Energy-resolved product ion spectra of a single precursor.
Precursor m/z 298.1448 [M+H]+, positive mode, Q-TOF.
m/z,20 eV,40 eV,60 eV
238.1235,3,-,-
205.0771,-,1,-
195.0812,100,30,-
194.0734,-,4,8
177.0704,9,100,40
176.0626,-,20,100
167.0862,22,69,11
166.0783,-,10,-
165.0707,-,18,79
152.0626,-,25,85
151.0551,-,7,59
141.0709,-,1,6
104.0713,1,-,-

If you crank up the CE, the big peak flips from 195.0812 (C14H11O+) to 176.0626 (C14H8+).
FRAGMENTS: 195.0812 C14H11O+; 177.0704 C14H9+; 176.0626 C14H8+; 167.0862 C13H11+; 166.0783 C13H10+; 165.0707 C13H9+; 152.0626 C12H8+; 151.0551 C12H7+
FORMULA: C18H19NO3
SMILES: COC(=O)C(C)NC(=O)C1CC1c1cccc2ccccc12
NAME: methyl (2S)-2-{[2-(naphthalen-1-yl)cyclopropyl]formamido}propanoate
